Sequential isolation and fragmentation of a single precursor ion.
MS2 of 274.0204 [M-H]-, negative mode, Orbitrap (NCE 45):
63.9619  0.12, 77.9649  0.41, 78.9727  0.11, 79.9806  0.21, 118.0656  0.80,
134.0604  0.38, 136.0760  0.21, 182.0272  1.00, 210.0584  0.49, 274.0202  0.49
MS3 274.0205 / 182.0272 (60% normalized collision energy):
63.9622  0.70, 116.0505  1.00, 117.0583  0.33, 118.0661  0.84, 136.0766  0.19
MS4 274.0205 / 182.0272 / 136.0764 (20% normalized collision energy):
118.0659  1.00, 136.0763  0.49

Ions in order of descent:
C10H12NO4S2-, minus C2H4O2S gives C8H8NO2S-
Chemical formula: C10H13NO4S2. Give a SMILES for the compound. NS(=O)(=O)c1cc2c(cc1C)CCCS2(=O)=O. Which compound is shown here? meticrane.
